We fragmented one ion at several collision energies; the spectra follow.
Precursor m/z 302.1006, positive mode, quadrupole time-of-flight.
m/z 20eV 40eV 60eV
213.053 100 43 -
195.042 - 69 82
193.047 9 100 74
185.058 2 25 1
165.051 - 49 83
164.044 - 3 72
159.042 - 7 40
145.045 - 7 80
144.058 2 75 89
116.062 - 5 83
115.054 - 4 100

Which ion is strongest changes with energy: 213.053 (C11H8F3O+) at the low end, 115.054 (C9H7+) at the high end.
Which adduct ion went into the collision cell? [M+H]+
Which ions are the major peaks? 213.053 C11H8F3O+; 195.042 C11H6F3+; 185.058 C10H8F3+; 165.051 C10H7F2+; 164.044 C10H6F2+; 159.042 C8H6F3+; 145.045 C10H6F+; 144.058 C10H8O+
Molecular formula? C14H14F3NO3
Structure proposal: O=C(O)CCNC(=O)C1CC1c1cccc(C(F)(F)F)c1
